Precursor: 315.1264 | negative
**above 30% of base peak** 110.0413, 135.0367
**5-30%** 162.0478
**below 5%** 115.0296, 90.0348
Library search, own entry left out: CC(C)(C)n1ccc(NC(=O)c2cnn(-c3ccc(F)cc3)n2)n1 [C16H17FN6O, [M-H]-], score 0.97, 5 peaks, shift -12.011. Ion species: [M-H]-. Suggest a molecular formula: C16H17FN4O2. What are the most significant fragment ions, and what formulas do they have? 162.0478 C8H5FN3-. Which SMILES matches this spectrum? O=C(NC12CCCC1OCC2)c1cnn(-c2ccc(F)cc2)n1. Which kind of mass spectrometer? Bruker timsTOF Pro 2. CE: 40 eV. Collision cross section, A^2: 178.9.
